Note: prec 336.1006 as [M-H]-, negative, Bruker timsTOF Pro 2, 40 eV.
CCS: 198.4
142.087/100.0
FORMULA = C17H20ClNO4
FRAGMENTS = 142.087 C7H12NO2-
SMILES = O=C(O)CC1CCCCN1C(=O)Cc1cc(Cl)cc2c1OCC2
